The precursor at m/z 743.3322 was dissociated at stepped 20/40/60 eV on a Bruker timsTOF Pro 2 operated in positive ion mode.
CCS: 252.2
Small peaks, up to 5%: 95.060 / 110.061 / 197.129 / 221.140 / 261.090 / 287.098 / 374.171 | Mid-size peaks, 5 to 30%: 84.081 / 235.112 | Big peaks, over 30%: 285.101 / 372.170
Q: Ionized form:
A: [2M+H]+
Q: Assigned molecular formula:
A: C15H25N5O4S
Q: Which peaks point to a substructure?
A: 84.081 = tetrahydropyridinium (piperidine type)
Q: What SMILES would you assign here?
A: C(Cc1cn[nH]c1)NC(=O)N1CCCC(S(=O)(=O)N2CCOCC2)C1
